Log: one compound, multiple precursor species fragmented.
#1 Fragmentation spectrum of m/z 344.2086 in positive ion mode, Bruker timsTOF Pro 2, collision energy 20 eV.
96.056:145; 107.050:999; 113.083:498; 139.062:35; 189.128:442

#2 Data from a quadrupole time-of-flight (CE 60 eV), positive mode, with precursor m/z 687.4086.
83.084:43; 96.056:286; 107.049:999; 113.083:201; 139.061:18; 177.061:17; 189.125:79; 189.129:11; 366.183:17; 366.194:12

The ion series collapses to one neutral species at 343.2013 from 344.2086 as [M+H]+, 343.2007 from 687.4086 as [2M+H]+.
{"formula": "C18H25N5O2", "fragments": "from the [M+H]+ precursor, 189.128 C13H17O+; 139.062 C5H7N4O+; 113.083 C4H9N4+; 107.050 C7H7O+; 96.056 C4H6N3+", "smiles": "c1(OC2CCCCC2)ccc(CNC(=O)NC(C)c2nc[nH]n2)cc1"}
